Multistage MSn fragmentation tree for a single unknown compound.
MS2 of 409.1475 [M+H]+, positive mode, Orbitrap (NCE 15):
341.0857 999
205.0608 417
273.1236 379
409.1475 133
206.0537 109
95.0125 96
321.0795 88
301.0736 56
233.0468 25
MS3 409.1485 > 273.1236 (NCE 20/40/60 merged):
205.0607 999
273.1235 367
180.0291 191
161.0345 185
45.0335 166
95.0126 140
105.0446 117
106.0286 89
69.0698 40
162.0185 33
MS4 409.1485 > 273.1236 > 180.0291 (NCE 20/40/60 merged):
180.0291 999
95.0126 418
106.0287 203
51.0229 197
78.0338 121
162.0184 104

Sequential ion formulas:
C19H20F3N4O3+ -(C4H3F3N2)-> C15H17N2O3+
Q: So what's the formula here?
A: C19H19F3N4O3
Q: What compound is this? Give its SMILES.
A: O=C(c1cc(-c2ccco2)on1)N(CCn1ccc(C(F)(F)F)n1)C1CCCC1
